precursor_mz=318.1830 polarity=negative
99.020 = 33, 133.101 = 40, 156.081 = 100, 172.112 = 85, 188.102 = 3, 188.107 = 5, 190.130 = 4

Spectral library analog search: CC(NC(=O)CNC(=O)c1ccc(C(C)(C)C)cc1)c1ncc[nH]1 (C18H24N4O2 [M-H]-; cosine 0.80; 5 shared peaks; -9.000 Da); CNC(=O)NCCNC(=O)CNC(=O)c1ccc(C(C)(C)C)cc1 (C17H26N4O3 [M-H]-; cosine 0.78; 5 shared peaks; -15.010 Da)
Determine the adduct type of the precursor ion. [M-H]-
Identify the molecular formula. C17H25N3O3
PRECURSOR_FORMULA: C17H24N3O3-
Index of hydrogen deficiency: 7
Structure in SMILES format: CC(CC(N)=O)NC(=O)CNC(=O)c1ccc(C(C)(C)C)cc1
Instrument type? Bruker timsTOF Pro 2
CE: 60 eV
CCS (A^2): 187.3
